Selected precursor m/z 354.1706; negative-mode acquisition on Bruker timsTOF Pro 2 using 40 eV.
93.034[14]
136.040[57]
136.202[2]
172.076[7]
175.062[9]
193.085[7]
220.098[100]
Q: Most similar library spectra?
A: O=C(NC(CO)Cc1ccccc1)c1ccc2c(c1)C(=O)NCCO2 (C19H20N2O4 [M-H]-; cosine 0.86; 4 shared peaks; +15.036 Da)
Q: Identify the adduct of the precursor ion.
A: [M-H]-
Q: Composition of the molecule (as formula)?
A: C21H25NO4
Q: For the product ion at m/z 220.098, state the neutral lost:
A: C9H10O
Q: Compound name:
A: N-[(4-hydroxy-3,5-dimethylphenyl)methyl]-2-[(oxolan-2-yl)methoxy]benzamide
Q: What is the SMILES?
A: N(Cc1cc(C)c(O)c(C)c1)C(=O)c1ccccc1OCC1CCCO1
